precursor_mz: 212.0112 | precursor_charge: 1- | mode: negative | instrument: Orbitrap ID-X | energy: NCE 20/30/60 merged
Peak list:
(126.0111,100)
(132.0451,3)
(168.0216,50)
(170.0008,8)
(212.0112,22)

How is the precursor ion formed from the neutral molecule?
[M-H]-
Give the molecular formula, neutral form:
C9H8ClNO3
RDBE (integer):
6
Report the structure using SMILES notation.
C(C)(=O)Nc1cc(Cl)ccc1C(=O)O
Identity:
2-acetamido-4-chlorobenzoic acid
